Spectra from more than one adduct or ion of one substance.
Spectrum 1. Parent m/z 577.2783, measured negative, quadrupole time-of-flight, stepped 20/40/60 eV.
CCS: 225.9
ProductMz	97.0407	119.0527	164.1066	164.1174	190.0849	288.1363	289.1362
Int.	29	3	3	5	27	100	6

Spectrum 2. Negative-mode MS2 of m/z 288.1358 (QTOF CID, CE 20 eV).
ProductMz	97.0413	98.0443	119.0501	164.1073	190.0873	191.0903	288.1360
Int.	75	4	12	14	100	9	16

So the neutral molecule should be 289.1428 from 577.2783 as [2M-H]-; 289.1431 from 288.1358 as [M-H]-.
formula: C15H19N3O3
fragments: from the [2M-H]- precursor, 288.1363 C15H18N3O3-, 164.1066 C10H14NO-, 97.0407 C4H5N2O-
smiles: Cc1cc(NC(=O)NC(C)CCc2ccc(O)cc2)on1
